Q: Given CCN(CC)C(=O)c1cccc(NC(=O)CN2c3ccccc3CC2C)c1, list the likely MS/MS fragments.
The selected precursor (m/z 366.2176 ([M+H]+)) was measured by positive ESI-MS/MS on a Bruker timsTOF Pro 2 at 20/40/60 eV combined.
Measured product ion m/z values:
117.058:86[C8H7N+] 118.066:133[C8H8N+] 130.066:95[C9H8N+] 131.074:145[C9H9N+] 144.081:24[C10H10N+] 146.097:999[C10H12N+] 366.218:181[C22H28N3O2+]
Collision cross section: 194.6
